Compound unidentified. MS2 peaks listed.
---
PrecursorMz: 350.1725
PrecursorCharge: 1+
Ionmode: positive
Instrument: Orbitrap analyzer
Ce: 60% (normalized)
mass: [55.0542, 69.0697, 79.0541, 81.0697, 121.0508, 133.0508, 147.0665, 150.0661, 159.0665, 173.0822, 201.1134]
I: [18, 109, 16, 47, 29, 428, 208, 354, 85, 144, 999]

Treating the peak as [M+H]+ leaves a neutral of 350.1725 - 1.0073 = 349.1652 Da.
The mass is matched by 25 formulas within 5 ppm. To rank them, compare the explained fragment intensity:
C18H19N7O +0.3 ppm, 100%
C15H20FN7O2 -2.9 ppm, 100%
C16H24N5O2P -4.4 ppm, 100%
C17H24ClN5O -4.9 ppm, 100%
Coverage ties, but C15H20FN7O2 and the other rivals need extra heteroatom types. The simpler C18H19N7O is right (+0.3 ppm; RDBE 13).
MS2 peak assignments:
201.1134 C11H13N4+, loss of C7H7N3O
173.0822 C9H9N4+, loss of C9H11N3O
159.0665 C8H7N4+, loss of C10H13N3O
150.0661 C7H8N3O+, loss of C11H12N4
147.0665 C7H7N4+, loss of C11H13N3O
133.0508 C6H5N4+, loss of C12H15N3O
69.0697 C5H9+, loss of C13H11N7O
Record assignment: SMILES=Cc1cn2nc(OCC3CCN(c4nccc(C#N)n4)CC3)ccc2n1; formula=C18H19N7O
